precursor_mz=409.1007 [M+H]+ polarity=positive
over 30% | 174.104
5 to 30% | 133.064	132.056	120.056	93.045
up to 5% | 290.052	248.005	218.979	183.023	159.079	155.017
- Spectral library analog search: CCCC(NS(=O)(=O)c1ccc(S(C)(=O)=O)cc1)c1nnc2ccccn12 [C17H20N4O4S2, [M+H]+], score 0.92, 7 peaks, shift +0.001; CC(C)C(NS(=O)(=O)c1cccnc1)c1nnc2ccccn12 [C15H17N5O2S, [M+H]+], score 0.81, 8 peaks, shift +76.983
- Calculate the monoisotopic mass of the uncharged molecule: 408.0926
- Predicted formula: C17H20N4O4S2
- Proposed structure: c12ccccn1c(C(CCC)NS(=O)(=O)c1cccc(S(C)(=O)=O)c1)nn2
- Which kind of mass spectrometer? Bruker timsTOF Pro 2
- Which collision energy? 40 eV
- Collision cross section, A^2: 184.2
